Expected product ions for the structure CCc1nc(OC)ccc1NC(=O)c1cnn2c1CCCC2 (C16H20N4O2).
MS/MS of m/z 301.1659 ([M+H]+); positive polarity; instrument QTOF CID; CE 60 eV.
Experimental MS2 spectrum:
<pre>
77.039 : 6%
78.035 : 7% (C5H4N+)
80.050 : 3% (C5H6N+)
81.045 : 3% (C4H5N2+)
93.056 : 6% (C6H7N+)
94.066 : 9% (C6H8N+)
104.050 : 16% (C7H6N+)
108.032 : 6% (C5H4N2O+)
109.053 : 4%
121.040 : 27% (C6H5N2O+)
121.077 : 6% (C7H9N2+)
123.056 : 2% (C6H7N2O+)
136.076 : 3% (C8H10NO+)
138.079 : 4% (C7H10N2O+)
149.071 : 100% (C8H9N2O+)
164.059 : 3% (C8H8N2O2+)
</pre>
